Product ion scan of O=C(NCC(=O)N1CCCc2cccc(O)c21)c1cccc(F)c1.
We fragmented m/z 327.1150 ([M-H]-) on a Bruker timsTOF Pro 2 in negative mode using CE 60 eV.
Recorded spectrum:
{"peakList": [[95.0307, 13, "C6H4F-"], [114.0347, 30, "C8H4N-"], [120.0457, 100, "C7H6NO-"], [134.0405, 17, "C8H5FN-"], [134.0463, 3], [144.0453, 8, "C9H6NO-"], [146.0605, 13, "C9H8NO-"], [148.0768, 67, "C9H10NO-"]]}
